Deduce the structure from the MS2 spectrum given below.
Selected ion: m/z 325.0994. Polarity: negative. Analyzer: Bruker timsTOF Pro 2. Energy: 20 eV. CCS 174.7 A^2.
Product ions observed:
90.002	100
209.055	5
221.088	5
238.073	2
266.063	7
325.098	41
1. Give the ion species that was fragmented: [M-H]-
2. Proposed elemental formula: C18H18N2O2S
3. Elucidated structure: c1ccc2c(c1)-c1ccccc1C2N(C)C(=O)CSCC(N)=O
